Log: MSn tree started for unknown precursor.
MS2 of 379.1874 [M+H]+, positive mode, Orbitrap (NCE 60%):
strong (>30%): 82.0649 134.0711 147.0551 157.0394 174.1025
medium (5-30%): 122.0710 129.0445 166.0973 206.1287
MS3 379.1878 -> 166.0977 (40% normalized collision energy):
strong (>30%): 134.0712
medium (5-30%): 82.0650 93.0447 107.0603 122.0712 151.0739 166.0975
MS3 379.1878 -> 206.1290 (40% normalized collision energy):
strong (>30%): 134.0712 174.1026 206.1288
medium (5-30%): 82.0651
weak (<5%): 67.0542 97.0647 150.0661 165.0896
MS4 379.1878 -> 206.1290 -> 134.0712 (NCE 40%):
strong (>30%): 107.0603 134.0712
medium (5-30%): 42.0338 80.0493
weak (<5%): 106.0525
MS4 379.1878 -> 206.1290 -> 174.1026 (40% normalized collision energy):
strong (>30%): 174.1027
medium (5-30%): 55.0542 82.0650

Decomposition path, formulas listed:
C20H23N6O2+ -(C12H11N3O)-> C8H12N3O+
C20H23N6O2+ -(C9H7N3O)-> C11H16N3O+ -(C4H8O)-> C7H8N3+
C20H23N6O2+ -(C9H7N3O)-> C11H16N3O+ -(CH4O)-> C10H12N3+
{"formula": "C20H22N6O2", "smiles": "COC1CC(CNC(=O)c2cnc3cnccc3c2)N(c2cc(C)ncn2)C1"}
